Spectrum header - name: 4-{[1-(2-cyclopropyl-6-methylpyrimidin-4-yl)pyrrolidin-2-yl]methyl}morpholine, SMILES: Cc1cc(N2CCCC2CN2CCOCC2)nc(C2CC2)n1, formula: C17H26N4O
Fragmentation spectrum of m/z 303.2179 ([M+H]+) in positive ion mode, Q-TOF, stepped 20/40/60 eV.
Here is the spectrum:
79.0411	10%
80.0477	5%
135.0919	8%
160.0874	46%
162.1000	12%
172.0894	5%
175.1107	10%
190.0980	8%
203.1403	7%
204.1455	7%
303.2185	100%
Ion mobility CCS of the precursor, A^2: 175.7
